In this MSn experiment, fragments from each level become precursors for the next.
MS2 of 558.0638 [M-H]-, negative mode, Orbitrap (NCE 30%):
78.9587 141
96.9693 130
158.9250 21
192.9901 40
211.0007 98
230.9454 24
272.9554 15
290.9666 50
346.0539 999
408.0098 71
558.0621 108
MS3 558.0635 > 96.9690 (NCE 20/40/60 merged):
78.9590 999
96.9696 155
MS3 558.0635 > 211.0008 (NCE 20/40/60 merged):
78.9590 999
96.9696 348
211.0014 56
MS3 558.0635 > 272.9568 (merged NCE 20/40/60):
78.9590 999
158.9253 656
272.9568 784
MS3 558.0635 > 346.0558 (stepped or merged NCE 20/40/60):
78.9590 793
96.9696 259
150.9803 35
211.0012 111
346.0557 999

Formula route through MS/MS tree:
C15H22N5O14P2- -(C15H20N5O10P)-> H2O4P-
C15H22N5O14P2- -(C10H14N5O7P)-> C5H8O7P-
C15H22N5O14P2- -(C10H15N5O5)-> C5H7O9P2-
C15H22N5O14P2- -(C5H9O7P)-> C10H13N5O7P-
formula: C15H23N5O14P2
class: Purine nucleotides / Purine ribonucleotides
name: Adenosine 5'-diphosphoribose
smiles: Nc1ncnc2c1ncn2C1OC(COP(=O)(O)OP(=O)(O)OCC(O)C(O)C(O)C=O)C(O)C1O
main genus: Phaseolus
